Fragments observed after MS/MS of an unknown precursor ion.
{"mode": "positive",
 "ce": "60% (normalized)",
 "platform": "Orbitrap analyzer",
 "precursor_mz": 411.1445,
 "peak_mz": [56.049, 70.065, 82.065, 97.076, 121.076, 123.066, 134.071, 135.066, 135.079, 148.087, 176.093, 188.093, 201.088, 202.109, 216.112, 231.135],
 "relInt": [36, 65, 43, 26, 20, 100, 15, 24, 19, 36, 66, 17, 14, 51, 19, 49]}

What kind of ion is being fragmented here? [M+H]+. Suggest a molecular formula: C19H19ClN8O. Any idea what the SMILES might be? Cc1nc2cncc(N3CCN(Cc4nc5ccc(Cl)cc5c(=O)[nH]4)CC3)n2n1.
